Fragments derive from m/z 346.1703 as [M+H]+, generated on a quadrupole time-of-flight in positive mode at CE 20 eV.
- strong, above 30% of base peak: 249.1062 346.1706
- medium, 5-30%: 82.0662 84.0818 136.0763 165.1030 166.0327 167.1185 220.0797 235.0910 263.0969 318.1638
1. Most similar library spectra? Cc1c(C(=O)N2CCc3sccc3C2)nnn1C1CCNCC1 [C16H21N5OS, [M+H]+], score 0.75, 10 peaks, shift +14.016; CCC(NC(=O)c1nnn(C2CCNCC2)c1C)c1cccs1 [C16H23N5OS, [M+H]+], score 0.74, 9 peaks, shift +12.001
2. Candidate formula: C17H23N5OS
3. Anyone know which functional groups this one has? amide, secondary amine, piperidine, pyrrolidine, thiophene
4. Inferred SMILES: C1(n2nnc(C(=O)N3CCCC3c3ccsc3)c2C)CCNCC1
